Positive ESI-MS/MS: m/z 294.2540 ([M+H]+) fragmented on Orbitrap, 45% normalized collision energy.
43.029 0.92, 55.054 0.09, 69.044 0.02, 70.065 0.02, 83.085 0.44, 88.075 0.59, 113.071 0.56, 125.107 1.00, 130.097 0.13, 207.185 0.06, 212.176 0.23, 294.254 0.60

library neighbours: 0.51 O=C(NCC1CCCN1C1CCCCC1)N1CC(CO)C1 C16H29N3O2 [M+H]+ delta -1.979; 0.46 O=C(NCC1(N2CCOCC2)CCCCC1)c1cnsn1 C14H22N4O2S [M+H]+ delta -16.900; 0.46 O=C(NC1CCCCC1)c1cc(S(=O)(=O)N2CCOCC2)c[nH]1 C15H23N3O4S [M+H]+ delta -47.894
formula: C17H31N3O
fragments: 212.176 C11H22N3O+, 207.185 C13H23N2+, 130.097 C5H12N3O+, 125.107 C7H13N2+, 113.071 C5H9N2O+, 88.075 C4H10NO+, 83.085 C6H11+, 55.054 C4H7+
smiles: C1CCC(N=C(NC2CCCCC2)N2CCOCC2)CC1
